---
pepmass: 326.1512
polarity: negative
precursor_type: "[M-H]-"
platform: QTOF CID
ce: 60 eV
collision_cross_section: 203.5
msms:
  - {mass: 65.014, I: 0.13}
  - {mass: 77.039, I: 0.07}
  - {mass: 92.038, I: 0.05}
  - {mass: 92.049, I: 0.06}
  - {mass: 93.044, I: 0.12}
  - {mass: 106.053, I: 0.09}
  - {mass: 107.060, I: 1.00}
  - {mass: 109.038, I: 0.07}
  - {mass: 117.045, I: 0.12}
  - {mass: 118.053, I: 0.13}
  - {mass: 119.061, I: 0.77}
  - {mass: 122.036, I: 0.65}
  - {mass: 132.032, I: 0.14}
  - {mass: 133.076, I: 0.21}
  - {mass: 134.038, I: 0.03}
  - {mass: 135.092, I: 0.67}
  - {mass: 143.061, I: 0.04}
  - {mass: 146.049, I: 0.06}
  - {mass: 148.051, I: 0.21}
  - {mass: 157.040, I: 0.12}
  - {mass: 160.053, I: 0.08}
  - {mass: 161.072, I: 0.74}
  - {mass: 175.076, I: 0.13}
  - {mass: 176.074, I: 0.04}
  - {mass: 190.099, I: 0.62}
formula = C18H21N3O3
precursor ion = C18H20N3O3-
name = 4-({N-methyl-1-[2-methyl-4-(propan-2-yl)pyrimidin-5-yl]formamido}methyl)benzoic acid
smiles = Cc1ncc(C(=O)N(C)Cc2ccc(C(=O)O)cc2)c(C(C)C)n1
